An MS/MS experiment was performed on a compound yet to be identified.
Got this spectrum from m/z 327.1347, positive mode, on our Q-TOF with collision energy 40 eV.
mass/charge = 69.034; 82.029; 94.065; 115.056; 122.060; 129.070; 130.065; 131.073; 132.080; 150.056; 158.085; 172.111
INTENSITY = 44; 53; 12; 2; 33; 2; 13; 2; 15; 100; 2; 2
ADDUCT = [M+H]+
NEUTRAL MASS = 326.1267
PRECURSOR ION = C18H19N2O4+
FORMULA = C18H18N2O4
SMILES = Cc1noc(C2CC2)c1C(=O)N1Cc2ccccc2C(C(=O)O)C1
NAME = 2-(5-cyclopropyl-3-methyl-1,2-oxazole-4-carbonyl)-1,2,3,4-tetrahydroisoquinoline-4-carboxylic acid
